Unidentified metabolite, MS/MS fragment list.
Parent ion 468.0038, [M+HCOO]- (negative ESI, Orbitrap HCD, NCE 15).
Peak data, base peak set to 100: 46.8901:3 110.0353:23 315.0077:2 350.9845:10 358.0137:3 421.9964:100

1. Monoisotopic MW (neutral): 423.0057
2. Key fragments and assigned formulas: 421.9964 C17H11Cl3N5O2-, 350.9845 C17H5Cl2N4O-, 110.0353 C4H4N3O-
3. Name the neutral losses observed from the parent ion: CH2O2 (formic acid from the adduct) to 421.9964
4. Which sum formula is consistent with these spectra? C17H12Cl3N5O2
5. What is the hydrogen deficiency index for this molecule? 13
6. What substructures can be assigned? amide, ketone, benzene ring, aryl chloride
7. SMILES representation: NC(=O)c1nnn(Cc2cc(Cl)c(C(=O)c3ccc(Cl)cc3)c(Cl)c2)c1N
8. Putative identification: Carboxyamidotriazole
